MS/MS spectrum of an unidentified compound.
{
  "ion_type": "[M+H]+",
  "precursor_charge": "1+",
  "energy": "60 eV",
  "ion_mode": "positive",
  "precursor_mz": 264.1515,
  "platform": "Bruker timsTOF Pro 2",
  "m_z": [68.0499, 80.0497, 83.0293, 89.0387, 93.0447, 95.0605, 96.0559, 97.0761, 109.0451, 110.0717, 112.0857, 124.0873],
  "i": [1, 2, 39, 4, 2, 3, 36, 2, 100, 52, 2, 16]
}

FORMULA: C14H18FN3O
SMILES: Cc1nn(CCO)c(NCc2ccc(F)cc2)c1C
